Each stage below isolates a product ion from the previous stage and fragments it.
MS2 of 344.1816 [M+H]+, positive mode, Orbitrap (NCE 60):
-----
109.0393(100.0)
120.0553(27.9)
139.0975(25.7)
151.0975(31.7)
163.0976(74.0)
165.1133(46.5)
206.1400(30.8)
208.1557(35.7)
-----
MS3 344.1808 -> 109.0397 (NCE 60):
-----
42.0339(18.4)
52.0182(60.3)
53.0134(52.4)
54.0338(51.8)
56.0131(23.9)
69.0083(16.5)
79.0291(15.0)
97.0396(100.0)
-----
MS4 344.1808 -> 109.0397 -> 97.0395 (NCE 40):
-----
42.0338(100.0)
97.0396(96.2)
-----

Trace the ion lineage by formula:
C16H22N7O2+ -(C11H17N5O)-> C5H5N2O+ -(C)-> C4H5N2O+
Formula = C16H21N7O2
Smiles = N1(C(=O)COc2ncccn2)CCN(c2ccc(N(C)C)nn2)CC1
